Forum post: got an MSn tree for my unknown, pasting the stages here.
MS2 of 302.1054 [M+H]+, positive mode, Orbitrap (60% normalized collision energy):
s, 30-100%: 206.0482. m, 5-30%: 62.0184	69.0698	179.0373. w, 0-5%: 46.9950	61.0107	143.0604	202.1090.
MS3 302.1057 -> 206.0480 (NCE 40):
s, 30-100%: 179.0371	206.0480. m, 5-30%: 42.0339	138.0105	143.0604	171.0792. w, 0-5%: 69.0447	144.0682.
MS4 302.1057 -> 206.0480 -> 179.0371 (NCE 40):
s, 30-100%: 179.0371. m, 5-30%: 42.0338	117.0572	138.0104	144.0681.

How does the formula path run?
C16H17ClN3O+ -(C6H8O)-> C10H9ClN3+ -(CHN)-> C9H8ClN2+
FORMULA: C16H16ClN3O
SMILES: O=C(Nc1cnc(-c2cccc(Cl)c2)nc1)C1CCCC1
